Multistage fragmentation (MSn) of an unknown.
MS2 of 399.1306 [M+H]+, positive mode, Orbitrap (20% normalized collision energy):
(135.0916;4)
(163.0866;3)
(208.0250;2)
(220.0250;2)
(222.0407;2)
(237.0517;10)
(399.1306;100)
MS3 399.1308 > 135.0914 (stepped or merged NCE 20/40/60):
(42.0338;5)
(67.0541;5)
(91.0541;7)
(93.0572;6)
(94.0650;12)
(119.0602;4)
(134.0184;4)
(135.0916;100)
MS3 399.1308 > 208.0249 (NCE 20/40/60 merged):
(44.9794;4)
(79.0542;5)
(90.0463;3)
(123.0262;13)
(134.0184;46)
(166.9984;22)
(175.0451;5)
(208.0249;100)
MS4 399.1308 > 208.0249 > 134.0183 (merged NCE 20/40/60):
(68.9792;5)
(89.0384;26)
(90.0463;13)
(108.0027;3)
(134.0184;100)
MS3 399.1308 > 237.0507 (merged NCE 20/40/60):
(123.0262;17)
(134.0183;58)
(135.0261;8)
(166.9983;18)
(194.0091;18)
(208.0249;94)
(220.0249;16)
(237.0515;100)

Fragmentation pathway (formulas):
C20H23N4OS2+ -(C12H12N2OS2)-> C8H11N2+
C20H23N4OS2+ -(C10H13N3O)-> C10H10NS2+
C20H23N4OS2+ -(C9H10N2O)-> C11H13N2S2+
1. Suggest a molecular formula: C20H22N4OS2
2. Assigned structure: Cc1nc(-c2cc3c(s2)CCN(C(=O)C2CCc4cnn(C)c4C2)C3)cs1
